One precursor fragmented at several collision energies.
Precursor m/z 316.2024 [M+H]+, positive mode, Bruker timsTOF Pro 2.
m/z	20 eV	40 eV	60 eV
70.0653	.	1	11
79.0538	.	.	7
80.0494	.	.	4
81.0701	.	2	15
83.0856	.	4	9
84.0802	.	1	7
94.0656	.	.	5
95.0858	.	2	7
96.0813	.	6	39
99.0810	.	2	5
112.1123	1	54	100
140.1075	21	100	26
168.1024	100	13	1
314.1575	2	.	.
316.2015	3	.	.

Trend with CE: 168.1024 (C9H14NO2+) dominant early, 112.1123 (C7H14N+) dominant late.
{"fragments": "168.1024 C9H14NO2+; 140.1075 C8H14NO+; 112.1123 C7H14N+; 96.0813 C6H10N+; 81.0701 C6H9+; 70.0653 C4H8N+", "formula": "C18H25N3O2", "smiles": "O=C1CCCCCCN1CC(=O)N(Cc1cccnc1)C1CC1"}
